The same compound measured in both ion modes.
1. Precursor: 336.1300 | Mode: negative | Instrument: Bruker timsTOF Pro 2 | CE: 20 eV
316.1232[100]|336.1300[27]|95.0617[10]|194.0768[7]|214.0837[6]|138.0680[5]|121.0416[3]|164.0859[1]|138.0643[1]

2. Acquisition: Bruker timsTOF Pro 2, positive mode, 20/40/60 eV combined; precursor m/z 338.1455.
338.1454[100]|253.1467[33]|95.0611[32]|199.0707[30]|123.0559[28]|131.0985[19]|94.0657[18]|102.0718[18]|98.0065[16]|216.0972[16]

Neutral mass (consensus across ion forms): 337.1373 from 336.1300 as [M-H]-, 337.1382 from 338.1455 as [M+H]+
Formula	C15H20FN5OS
Fragments	from the [M+H]+ precursor, 253.1467 C12H18FN4O+, 199.0707 C9H12FN2S+, 131.0985 C6H12FN2+, 123.0559 C6H7N2O+, 102.0718 C5H9FN+
Smiles	Cc1cc(CC(=O)NCC2CC(F)CN2Cc2nccs2)n[nH]1
